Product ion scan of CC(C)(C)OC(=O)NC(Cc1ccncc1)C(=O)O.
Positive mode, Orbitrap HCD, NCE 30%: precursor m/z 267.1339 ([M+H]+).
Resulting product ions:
Intense (>30%): 150.055 [C8H8NO2+] / 211.071 [C9H11N2O4+]. Moderate (5-30%): 167.081 [C8H11N2O2+]. Faint (<5%): 94.065 [C6H8N+].
